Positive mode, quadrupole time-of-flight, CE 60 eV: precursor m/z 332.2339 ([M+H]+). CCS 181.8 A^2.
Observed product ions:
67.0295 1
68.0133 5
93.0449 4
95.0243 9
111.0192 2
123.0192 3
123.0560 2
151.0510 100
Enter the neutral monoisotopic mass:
331.2260
Formula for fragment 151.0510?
C7H7N2O2+
m/z 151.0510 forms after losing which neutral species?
C12H23N
What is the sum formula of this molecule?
C19H29N3O2
Canonical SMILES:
O=C(c1cc2n(n1)CCCO2)N1CCCCCC1C1CCCCC1
